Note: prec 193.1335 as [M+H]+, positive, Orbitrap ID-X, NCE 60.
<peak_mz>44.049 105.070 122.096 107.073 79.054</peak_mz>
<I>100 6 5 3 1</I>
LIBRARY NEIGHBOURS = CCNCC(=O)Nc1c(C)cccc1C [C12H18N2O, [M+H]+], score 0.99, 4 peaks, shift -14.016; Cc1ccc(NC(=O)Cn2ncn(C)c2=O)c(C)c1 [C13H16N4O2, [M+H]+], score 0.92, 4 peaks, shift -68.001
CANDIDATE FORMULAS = C11H16N2O (-0.2 ppm)
FORMULA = C11H16N2O
CLASS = Xylenes
GROUPS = amide, primary amine, benzene ring
SMILES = Cc1cccc(C)c1NC(=O)C(C)N
NAME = tocainide
